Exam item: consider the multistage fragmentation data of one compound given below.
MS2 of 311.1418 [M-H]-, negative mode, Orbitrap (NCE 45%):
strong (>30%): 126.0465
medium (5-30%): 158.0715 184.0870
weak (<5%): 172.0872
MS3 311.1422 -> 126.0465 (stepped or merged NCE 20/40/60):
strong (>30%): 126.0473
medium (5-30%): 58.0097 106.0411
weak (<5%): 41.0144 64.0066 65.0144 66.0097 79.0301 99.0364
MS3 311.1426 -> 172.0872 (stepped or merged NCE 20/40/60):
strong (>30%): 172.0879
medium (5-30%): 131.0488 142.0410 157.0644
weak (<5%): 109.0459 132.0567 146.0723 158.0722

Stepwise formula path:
C16H16FN6- -(C11H11N3)-> C5H5FN3-
C16H16FN6- -(C6H6FN3)-> C10H10N3-
formula	C16H17FN6
smiles	Cc1ncnc(N2CCN(c3nc4ccccc4[nH]3)CC2)c1F
